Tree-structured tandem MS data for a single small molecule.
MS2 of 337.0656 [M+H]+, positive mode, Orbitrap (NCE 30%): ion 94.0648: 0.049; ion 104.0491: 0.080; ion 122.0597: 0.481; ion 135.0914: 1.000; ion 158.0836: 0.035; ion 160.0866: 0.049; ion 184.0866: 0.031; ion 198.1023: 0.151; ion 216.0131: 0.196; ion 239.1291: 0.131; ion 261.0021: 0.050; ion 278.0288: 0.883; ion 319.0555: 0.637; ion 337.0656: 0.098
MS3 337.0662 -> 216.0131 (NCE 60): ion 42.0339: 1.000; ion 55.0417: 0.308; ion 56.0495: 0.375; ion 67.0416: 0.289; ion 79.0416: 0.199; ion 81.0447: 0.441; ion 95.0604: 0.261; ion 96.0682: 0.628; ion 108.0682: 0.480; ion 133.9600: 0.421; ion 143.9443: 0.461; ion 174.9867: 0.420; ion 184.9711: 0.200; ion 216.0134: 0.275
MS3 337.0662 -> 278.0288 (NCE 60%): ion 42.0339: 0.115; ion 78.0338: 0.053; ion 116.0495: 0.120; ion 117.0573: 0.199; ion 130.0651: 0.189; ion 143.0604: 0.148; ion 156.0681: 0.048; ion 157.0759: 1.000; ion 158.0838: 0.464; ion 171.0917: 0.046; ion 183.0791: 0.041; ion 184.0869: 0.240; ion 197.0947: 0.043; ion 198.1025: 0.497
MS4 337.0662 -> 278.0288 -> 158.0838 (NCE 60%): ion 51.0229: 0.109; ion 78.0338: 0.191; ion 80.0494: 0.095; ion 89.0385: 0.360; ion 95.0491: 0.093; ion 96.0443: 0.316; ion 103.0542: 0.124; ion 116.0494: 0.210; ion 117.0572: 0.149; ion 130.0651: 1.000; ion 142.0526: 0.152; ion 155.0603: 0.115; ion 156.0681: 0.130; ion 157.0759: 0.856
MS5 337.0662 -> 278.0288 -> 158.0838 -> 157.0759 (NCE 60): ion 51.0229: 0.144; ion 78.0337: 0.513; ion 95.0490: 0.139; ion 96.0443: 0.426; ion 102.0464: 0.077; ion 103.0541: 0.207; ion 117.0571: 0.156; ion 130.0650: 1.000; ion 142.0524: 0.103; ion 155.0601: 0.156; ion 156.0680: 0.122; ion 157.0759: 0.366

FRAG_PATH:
C14H18BrN4O+ -(C7H7NO)-> C7H11BrN3+
Formula: C14H17BrN4O
Smiles: Cc1nc(C)c(Br)c(N(C)CC(O)c2cccnc2)n1
